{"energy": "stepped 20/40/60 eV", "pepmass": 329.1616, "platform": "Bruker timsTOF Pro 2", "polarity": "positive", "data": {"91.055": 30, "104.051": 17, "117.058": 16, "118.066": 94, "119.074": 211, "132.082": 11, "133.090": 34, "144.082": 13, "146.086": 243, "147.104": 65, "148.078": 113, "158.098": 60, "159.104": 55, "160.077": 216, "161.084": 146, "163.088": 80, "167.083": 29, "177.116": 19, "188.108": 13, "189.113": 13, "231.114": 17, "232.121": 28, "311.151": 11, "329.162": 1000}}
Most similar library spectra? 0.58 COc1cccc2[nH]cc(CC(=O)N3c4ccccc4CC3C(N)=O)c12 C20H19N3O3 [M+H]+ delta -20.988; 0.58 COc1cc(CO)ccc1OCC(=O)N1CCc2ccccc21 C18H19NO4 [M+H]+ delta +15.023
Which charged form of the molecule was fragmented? [M+H]+
Neutral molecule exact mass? 328.1535
Formulas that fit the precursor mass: C14H21FN4O4 (-1.1 ppm), C17H20N4O3 (+2.4 ppm), C14H24ClF3N2O (+4.3 ppm), C12H18F2N8O (-8.7 ppm); 44 CHNOPSFCl formulas within 10 ppm
Molecular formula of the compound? C17H20N4O3
Peak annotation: 160.077 C10H10NO+, 148.078 C9H10NO+, 146.086 C9H10N2+, 119.074 C8H9N+, 118.066 C8H8N+
Best-matching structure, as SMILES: c1cnc(C2CC2)cc1C(=O)NC1COCC1Oc1cnn(C)c1
Structure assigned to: 2-cyclopropyl-N-[(3S,4S)-4-[(1-methyl-1H-pyrazol-4-yl)oxy]oxolan-3-yl]pyridine-4-carboxamide
